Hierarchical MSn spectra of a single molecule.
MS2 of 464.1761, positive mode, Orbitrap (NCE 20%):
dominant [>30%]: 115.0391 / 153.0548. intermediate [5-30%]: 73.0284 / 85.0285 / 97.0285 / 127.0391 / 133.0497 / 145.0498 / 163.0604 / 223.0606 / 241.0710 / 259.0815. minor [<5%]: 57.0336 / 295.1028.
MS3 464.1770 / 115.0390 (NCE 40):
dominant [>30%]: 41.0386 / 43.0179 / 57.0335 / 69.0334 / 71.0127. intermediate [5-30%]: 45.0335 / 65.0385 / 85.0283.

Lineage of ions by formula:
C19H30NO12+, minus C14H23NO9 gives C5H7O3+
{"adduct": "[M+NH4]+", "formula": "C19H26O12", "class": "Organic oxygen compounds > Organooxygen compounds > Carbohydrates and carbohydrate conjugates", "smiles": "COC(=O)c1ccccc1OC1OC(COC2OCC(O)C(O)C2O)C(O)C(O)C1O", "name": "Gaultherin"}
